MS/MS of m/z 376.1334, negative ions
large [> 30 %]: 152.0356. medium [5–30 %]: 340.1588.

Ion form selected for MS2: [M+Cl]-. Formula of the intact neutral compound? C21H19N5. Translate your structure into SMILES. Cc1nccn1-c1cc(NC(c2ccccc2)c2ccccc2)ncn1. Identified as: N-(diphenylmethyl)-6-(2-methyl-1H-imidazol-1-yl)pyrimidin-4-amine. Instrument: Orbitrap ID-X. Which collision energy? NCE 20%.
